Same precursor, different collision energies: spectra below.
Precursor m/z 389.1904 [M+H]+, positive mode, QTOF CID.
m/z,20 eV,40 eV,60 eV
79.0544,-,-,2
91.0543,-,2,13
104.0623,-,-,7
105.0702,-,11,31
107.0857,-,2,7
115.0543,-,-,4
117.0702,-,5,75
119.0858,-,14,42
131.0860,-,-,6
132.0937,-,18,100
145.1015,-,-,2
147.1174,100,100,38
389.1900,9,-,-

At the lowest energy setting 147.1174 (C11H15+) is the base peak; at the highest, 132.0937 (C10H12+) is.
Fragment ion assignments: 147.1174 C11H15+; 132.0937 C10H12+; 119.0858 C9H11+; 117.0702 C9H9+; 105.0702 C8H9+; 91.0543 C7H7+. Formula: C21H28N2O3S. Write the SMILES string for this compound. C(=O)(CNCc1ccc(C(C)(C)C)cc1)Nc1cc(S(C)(=O)=O)ccc1C.
